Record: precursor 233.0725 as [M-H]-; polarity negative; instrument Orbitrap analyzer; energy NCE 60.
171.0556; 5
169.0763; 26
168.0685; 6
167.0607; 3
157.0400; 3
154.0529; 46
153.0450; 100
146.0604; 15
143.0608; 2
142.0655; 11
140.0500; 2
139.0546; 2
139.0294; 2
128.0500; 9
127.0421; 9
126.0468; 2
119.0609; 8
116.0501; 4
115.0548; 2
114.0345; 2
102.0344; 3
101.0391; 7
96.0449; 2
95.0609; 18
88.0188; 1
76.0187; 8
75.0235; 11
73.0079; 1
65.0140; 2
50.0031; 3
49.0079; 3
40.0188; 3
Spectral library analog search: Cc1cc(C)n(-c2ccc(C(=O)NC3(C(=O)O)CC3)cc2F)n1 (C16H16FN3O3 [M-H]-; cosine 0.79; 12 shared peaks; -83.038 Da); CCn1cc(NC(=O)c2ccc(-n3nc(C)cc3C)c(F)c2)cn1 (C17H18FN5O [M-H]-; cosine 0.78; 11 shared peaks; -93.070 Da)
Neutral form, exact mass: 234.0805
Formula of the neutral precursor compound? C12H11FN2O2
What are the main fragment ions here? 171.0556 C10H7N2O-; 169.0763 C11H9N2-; 168.0685 C11H8N2-; 154.0529 C10H6N2-; 153.0450 C10H5N2-; 95.0609 C5H7N2-; 76.0187 C5H2N-; 75.0235 C6H3-
Double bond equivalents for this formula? 8
Give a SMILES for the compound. Cc1cc(C)n(-c2ccc(C(=O)O)cc2F)n1
